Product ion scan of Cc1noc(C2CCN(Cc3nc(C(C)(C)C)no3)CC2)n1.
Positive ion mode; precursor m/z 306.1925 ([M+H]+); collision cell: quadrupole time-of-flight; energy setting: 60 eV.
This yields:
strong (>30%): 69.045 [C3H5N2+] 83.024 [C3H3N2O+] 83.061 [C4H7N2+] 96.081 [C6H10N+] 137.072 [C7H9N2O+] 180.114 [C9H14N3O+]
medium (5-30%): 80.050 [C5H6N+] 81.034 81.057 [C5H7N+] 94.065 [C6H8N+] 109.076 [C6H9N2+] 123.091 [C7H11N2+]
